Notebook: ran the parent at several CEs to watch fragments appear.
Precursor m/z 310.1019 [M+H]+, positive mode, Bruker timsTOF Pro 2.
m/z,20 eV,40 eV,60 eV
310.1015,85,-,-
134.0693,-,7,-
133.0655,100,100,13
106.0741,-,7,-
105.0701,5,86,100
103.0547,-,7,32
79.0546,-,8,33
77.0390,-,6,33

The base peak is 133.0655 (C9H9O+) when the collision energy is low and 105.0701 (C8H9+) when it is high.
{"fragments": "133.0655 C9H9O+, 105.0701 C8H9+, 103.0547 C8H7+, 79.0546 C6H7+, 77.0390 C6H5+", "formula": "C17H15N3OS", "smiles": "Cc1ccc(C)c(C(=O)Nc2nc(-c3ccccc3)ns2)c1"}
